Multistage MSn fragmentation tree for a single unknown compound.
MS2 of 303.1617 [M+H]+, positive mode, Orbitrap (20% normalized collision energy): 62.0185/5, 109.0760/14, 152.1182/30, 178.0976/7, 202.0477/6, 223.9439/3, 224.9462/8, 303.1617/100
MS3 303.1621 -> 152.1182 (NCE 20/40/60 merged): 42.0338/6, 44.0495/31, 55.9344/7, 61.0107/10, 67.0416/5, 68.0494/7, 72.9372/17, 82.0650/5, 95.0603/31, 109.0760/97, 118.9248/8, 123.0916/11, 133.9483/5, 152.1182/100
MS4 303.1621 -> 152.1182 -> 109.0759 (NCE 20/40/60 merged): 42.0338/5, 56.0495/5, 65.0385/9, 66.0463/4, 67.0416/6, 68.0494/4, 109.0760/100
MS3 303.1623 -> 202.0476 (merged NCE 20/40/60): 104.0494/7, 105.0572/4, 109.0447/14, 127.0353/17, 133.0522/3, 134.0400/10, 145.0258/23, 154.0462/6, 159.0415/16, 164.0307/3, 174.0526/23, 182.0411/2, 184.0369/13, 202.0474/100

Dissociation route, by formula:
C16H20FN4O+ -(C8H6FNO)-> C8H14N3+ -(C2H5N)-> C6H9N2+
FORMULA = C16H19FN4O
SMILES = Cn1ncc2c1CCCN(C(=O)NCc1ccc(F)cc1)C2
